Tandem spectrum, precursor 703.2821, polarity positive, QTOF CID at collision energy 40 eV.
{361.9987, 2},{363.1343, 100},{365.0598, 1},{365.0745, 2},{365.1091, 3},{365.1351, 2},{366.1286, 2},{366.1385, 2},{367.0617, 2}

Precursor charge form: [2M+Na]+. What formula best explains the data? C16H24N2O4S. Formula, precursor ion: C32H48N4NaO8S2+.
